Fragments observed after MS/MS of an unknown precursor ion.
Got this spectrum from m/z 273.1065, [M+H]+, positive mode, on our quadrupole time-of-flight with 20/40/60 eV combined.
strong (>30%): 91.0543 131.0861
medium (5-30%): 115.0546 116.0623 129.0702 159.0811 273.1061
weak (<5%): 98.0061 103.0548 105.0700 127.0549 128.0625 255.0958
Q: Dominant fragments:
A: 159.0811 C11H11O+; 131.0861 C10H11+; 116.0623 C9H8+; 115.0546 C9H7+; 91.0543 C7H7+
Q: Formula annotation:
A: C15H16N2OS
Q: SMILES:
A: Cc1cccc(C2(C(=O)NCc3nccs3)CC2)c1
Q: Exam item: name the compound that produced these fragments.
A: 1-(3-methylphenyl)-N-[(1,3-thiazol-2-yl)methyl]cyclopropane-1-carboxamide
